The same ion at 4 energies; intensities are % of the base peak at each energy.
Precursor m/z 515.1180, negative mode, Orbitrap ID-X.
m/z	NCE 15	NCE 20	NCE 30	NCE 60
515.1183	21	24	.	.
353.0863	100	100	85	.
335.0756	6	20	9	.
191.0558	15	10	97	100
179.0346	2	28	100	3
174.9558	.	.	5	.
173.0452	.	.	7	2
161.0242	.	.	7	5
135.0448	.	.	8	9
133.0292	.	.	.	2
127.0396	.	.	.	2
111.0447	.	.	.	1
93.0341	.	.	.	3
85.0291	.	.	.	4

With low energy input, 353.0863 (C16H17O9-) is the prominent product ion; with high energy input, 191.0558 (C7H11O6-) is.
Q: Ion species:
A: [M-H]-
Q: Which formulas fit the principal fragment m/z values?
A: 353.0863 C16H17O9-; 335.0756 C16H15O8-; 191.0558 C7H11O6-; 179.0346 C9H7O4-
Q: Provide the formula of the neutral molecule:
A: C25H24O12
Q: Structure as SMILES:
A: C(=Cc1ccc(O)c(O)c1)C(=O)OC1(C(=O)O)CC(O)C(O)C(OC(=O)C=Cc2ccc(O)c(O)c2)C1
Q: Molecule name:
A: Cynarin
Q: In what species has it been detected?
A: Echinacea angustifolia, Cynara cardunculus, Echinacea purpurea, Xanthium strumarium, among others
